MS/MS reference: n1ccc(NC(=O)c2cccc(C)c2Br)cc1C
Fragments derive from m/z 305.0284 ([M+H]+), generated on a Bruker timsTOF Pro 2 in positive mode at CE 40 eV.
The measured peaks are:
strong (>30%): 196.960 [C8H6BrO+] 168.965 [C7H6Br+]
medium (5-30%): 110.061 90.047 [C7H6+]
weak (<5%): 89.039 [C7H5+]
